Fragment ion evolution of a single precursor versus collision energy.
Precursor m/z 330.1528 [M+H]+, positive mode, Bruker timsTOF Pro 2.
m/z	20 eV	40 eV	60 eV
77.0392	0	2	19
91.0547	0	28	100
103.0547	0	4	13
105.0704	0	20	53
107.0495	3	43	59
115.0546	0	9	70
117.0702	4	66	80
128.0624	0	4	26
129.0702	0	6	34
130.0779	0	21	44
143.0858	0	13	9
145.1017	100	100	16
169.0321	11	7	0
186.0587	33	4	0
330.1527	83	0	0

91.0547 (C7H7+) becomes the base peak at high energy, while 145.1017 (C11H13+) holds that role at low energy.
Annotated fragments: 186.0587 C8H12NO2S+; 169.0321 C8H9O2S+; 145.1017 C11H13+; 143.0858 C11H11+; 130.0779 C10H10+; 129.0702 C10H9+; 128.0624 C10H8+; 117.0702 C9H9+. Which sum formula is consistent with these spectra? C19H23NO2S. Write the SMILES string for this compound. CS(=O)(=O)c1ccc(CNC2CCc3ccccc3CC2)cc1.
